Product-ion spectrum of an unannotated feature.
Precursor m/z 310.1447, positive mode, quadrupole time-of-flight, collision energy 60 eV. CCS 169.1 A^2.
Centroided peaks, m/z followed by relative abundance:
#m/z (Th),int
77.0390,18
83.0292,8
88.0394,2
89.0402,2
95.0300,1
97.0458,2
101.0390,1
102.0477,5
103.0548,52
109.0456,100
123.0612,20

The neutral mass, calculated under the [M+H]+ assumption, is 310.1447 - 1.0073 = 309.1374 Da.
Of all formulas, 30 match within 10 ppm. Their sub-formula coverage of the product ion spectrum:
C16H20FNO4 -0.7 ppm, 100%
C12H16FN7O2 +8.0 ppm, 100%
C14H17F2N5O -8.7 ppm, 100%
Fragment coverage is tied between C16H20FNO4 and C12H16FN7O2; the assignment is C16H20FNO4 (-0.7 ppm, RDBE 7).
Peak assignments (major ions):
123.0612 C8H8F+, loss of C8H13NO4
109.0456 C7H6F+, loss of C9H15NO4; fluorobenzyl
77.0390 C6H5+, loss of C10H16FNO4; phenyl
Substructure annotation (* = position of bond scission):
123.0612 *CCc1ccc(F)cc1
109.0456 *Cc1ccc(F)cc1
77.0390 *c1ccc(*)cc1
Note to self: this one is O1CCC(N(CC(=O)O)C(=O)CCc2ccc(F)cc2)CC1, C16H20FNO4.
